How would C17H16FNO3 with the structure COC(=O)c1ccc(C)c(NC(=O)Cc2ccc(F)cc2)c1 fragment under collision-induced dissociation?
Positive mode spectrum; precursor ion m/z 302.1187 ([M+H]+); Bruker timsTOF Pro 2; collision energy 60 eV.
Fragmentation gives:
strong (>30%): 109.046 [C7H6F+]
medium (5-30%): 77.039 [C6H5+] 79.054 [C6H7+] 83.029 106.066 107.074 198.072 [C13H9FN+]
weak (<5%): 89.039 [C7H5+] 91.055 196.069
Collision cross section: 172.8
